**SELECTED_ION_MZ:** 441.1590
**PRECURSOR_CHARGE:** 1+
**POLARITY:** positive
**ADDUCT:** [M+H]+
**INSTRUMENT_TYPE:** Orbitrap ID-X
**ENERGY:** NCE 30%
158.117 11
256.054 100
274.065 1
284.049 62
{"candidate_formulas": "C22H24N4O4S (-0.2 ppm), C22H21F5N2O2 (-1.4 ppm), C14H23ClF6N6O (-2.0 ppm); 120 CHNOPSFCl formulas within 5 ppm", "formula": "C22H24N4O4S", "smiles": "CCOC(=O)C1CCN(C(=O)Cn2nc(C)c3sc(-c4ccccc4)nc3c2=O)CC1", "name": "ETHYL 1-(2-{7-METHYL-4-OXO-2-PHENYL-4H,5H-[1,3]THIAZOLO[4,5-D]PYRIDAZIN-5-YL}ACETYL)PIPERIDINE-4-CARBOXYLATE"}
